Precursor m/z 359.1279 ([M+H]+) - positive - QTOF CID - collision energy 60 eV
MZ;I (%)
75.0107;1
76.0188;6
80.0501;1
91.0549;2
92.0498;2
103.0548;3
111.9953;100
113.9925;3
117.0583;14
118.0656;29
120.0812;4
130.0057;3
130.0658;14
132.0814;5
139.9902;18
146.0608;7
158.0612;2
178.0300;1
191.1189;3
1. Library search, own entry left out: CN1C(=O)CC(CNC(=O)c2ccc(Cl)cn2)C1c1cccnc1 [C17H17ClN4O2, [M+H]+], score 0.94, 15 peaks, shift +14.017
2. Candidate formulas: C18H19ClN4O2 (+2.7 ppm), C11H21F2N4O5P (-3.2 ppm), C24H14N4 (-3.4 ppm), C16H18ClF3N4 (+9.5 ppm); 95 CHNOPSFCl formulas within 10 ppm
3. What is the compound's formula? C18H19ClN4O2
4. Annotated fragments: 146.0608 C9H8NO+, 139.9902 C6H3ClNO+, 132.0814 C9H10N+, 130.0658 C9H8N+, 118.0656 C8H8N+, 117.0583 C8H7N+, 111.9953 C5H3ClN+, 76.0188 C5H2N+
5. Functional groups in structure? amide, lactam, pyridine, aryl chloride
6. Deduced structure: C(NC(=O)c1ccc(Cl)cn1)C1CC(=O)N(CC)C1c1cccnc1
